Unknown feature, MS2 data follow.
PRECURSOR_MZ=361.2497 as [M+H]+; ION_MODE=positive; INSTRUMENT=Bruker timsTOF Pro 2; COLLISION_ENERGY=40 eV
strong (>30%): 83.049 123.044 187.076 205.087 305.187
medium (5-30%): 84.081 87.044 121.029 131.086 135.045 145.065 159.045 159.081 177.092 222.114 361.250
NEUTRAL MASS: 360.2413
PRECURSOR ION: C21H33N2O3+
FRAGMENTS: 305.187 C17H25N2O3+; 205.087 C12H13O3+; 187.076 C12H11O2+; 123.044 C7H7O2+; 83.049 C5H7O+
NEUTRAL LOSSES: C4H8 (butene) to 305.187
DIAGNOSTIC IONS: 84.081 = tetrahydropyridinium (piperidine type)
FORMULA: C21H32N2O3
RDBE: 7
GROUPS: amide; tertiary amine; benzene ring; piperidine
SMILES: c1cccc(C(=O)NC2CCN(C(C)(C)C)CC2)c1OCC1CCCO1
